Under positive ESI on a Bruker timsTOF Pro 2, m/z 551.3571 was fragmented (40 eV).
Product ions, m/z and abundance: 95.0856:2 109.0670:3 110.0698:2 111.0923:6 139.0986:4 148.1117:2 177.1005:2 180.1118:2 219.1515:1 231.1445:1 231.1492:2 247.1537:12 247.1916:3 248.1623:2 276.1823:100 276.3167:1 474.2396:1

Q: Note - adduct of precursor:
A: [2M+H]+
Q: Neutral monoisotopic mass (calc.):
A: 275.1746
Q: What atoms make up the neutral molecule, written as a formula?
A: C14H21N5O
Q: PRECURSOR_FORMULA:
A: C28H43N10O2+
Q: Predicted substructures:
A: amide, secondary amine
Q: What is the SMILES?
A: O=C(C1NCC12CCCC2)N1CCCn2nncc2C1
